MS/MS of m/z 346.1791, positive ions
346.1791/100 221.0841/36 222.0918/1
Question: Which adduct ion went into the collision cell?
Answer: [M+H]+
Question: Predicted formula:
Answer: C18H24ClN5
Question: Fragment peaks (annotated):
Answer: 221.0841 C12H14ClN2+
Question: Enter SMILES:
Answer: CC(C)(C)c1cn(C2CC3CCC(C2)N3c2ccncc2Cl)nn1
Question: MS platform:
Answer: Orbitrap ID-X
Question: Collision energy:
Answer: NCE 20
